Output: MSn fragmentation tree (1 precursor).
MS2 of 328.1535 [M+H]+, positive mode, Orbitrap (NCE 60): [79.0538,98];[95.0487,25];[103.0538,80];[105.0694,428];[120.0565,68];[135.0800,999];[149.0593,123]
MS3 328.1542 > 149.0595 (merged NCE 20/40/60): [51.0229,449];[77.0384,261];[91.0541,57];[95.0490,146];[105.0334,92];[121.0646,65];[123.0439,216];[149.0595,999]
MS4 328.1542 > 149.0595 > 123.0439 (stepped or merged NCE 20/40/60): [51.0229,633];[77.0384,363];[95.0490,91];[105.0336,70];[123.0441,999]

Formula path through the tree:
C19H22NO4+ -(C10H13NO2)-> C9H9O2+ -(C2H2)-> C7H7O2+
{"formula": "C19H21NO4", "name": "2-(2,3-dihydro-1,4-benzodioxin-6-yl)-N-[1-(4-methoxyphenyl)ethyl]acetamide", "smiles": "COc1ccc(C(C)NC(=O)Cc2ccc3c(c2)OCCO3)cc1"}
